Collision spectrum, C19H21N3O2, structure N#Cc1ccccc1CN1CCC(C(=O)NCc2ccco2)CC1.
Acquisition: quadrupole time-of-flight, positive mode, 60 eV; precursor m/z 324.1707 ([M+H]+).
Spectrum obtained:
# major, > 30 %
81.034 [C5H5O+], 116.050 [C8H6N+]
# moderate, 5–30 %
82.066 [C5H8N+], 89.039 [C7H5+]
# minor, ≤ 5 %
80.050 [C5H6N+], 118.064 [C8H8N+]
CCS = 178.3
